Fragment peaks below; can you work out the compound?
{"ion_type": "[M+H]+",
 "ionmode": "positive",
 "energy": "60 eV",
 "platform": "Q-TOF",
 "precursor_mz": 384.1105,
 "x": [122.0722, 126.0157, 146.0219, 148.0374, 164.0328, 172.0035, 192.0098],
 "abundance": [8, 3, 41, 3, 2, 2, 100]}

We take [M+H]+, so the intact neutral weighs 384.1105 - 1.0073 = 383.1032 Da.
136 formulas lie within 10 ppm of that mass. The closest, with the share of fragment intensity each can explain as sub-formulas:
C18H14FN5O4 +0.6 ppm, 100%
C15H19Cl2N7O +1.1 ppm, 100%
C16H16F3N5OS +1.2 ppm, 100%
Coverage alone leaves C16H16F3N5OS and C18H14FN5O4 tied. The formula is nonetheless C16H16F3N5OS (+1.2 ppm, RDBE 10).
My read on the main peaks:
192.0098 C7H5F3NS+, loss of C9H12N4O
148.0374 C6H5F3N+, loss of C10H12N4OS
146.0219 C6H3F3N+, loss of C10H14N4OS
Fragments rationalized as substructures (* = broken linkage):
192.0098 *CSc1ccc(C(F)(F)F)cn1
148.0374 *c1ccc(C(F)(F)F)cn1
146.0219 *c1ccc(C(F)(F)F)cn1
Annotation: O=C(CSc1ccc(C(F)(F)F)cn1)N1CCN(c2ncccn2)CC1, C16H16F3N5OS
